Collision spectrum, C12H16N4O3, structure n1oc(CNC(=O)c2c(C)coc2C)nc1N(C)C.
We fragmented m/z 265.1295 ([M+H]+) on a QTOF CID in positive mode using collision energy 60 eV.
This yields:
> 30 % at m/z 123.0443 [C7H7O2+].
5–30 % at m/z 67.0537 [C5H7+] / 95.0498 [C6H7O+].
≤ 5 % at m/z 71.0620.
CCS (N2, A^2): 158.9
